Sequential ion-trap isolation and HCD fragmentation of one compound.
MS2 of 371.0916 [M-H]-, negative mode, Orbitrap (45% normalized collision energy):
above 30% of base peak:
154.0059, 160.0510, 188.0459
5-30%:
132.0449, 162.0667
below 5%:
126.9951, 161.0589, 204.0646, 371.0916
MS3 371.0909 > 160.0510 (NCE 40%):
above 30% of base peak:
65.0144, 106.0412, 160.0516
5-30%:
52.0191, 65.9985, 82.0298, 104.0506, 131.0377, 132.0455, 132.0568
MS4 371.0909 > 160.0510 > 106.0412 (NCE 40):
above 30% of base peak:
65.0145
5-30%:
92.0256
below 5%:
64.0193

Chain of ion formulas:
C18H16ClN4O3- -(C10H10ClNO2)-> C8H6N3O- -(C3H2O)-> C5H4N3-
Give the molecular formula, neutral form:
C18H17ClN4O3
Structure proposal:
Cc1nc2cc[nH]n2c(=O)c1CC(=O)NC1CCOc2c(Cl)cccc21
